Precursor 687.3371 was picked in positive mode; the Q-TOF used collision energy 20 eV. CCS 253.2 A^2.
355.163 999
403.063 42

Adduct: [2M+Na]+
Formula: C18H24N2O4
Fragments: 355.163 C18H24N2NaO4+
